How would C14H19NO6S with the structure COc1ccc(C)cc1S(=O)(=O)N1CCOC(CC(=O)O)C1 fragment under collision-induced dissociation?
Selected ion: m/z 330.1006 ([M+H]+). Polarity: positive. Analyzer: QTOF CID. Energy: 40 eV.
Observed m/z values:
strong (>30%): 91.055 110.061
medium (5-30%): 77.039 82.066 85.053 86.060 93.071 98.061 100.040 109.066 111.027 137.060 139.022 185.027
weak (<5%): 107.049 169.032
CCS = 168.3
